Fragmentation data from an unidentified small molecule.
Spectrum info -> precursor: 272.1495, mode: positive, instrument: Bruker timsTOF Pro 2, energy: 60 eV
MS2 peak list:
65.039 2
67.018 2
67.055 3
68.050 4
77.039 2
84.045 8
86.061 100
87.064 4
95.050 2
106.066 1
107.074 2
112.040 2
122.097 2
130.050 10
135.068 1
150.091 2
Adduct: [M+H]+
Neutral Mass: 271.1420
Precursor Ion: C13H22NO5+
Fragments: 130.050 C5H8NO3+, 86.061 C4H8NO+, 84.045 C4H6NO+
Formula: C13H21NO5
Rdbe: 4
Groups: carboxylic acid, amide, methoxy, morpholine
Smiles: COC1(CC(=O)N2CCOCC2CC(=O)O)CCC1
